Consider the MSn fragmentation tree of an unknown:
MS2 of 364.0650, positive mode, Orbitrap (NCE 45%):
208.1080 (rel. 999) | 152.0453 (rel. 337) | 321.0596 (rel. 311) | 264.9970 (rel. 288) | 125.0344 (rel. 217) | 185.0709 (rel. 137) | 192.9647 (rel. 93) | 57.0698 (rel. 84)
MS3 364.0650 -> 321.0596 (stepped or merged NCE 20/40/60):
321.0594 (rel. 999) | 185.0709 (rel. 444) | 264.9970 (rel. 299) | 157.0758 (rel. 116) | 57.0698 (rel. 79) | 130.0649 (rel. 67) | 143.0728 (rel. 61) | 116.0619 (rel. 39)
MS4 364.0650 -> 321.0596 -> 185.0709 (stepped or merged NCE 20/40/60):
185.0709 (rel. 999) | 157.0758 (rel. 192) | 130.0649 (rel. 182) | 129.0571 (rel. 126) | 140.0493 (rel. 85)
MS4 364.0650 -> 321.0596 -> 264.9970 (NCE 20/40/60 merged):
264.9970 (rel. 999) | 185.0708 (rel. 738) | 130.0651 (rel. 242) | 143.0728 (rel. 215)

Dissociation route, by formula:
C16H19BrN3O2+ -(CHNO)-> C15H18BrN2O+ -(C4H9Br)-> C11H9N2O+
C16H19BrN3O2+ -(CHNO)-> C15H18BrN2O+ -(C4H8)-> C11H10BrN2O+
Which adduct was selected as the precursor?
[M+H]+
Deduce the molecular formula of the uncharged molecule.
C16H18BrN3O2
Identify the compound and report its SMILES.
CC(C)CN1CC2=C(C1=O)C(c1ccc(Br)cc1)NC(=O)N2
